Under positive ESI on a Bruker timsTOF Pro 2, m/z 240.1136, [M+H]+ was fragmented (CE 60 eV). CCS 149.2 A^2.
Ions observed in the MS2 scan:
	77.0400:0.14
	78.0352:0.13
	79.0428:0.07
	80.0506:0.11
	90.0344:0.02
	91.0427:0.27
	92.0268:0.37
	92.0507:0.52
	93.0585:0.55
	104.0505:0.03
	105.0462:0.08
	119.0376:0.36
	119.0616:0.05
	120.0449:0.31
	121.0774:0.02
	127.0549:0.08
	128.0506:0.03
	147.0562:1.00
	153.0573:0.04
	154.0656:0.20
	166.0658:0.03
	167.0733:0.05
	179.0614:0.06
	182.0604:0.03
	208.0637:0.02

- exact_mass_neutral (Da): 239.1059
- Precursor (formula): C14H14N3O+
- Identify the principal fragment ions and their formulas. 147.0562 C8H7N2O+, 120.0449 C7H6NO+, 119.0376 C7H5NO+, 93.0585 C6H7N+, 92.0507 C6H6N+, 91.0427 C6H5N+, 78.0352 C5H4N+, 77.0400 C6H5+
- Propose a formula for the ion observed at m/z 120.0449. C7H6NO+
- From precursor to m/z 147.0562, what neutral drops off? C6H7N
- Diagnostic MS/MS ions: 77.0400 = phenyl
- Formula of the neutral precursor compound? C14H13N3O
- Count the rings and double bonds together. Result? 10
- Functional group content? aniline nitrogen; benzene ring; pyridine
- Output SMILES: c1ccc(CN(C)c2nc3ccccc3o2)nc1
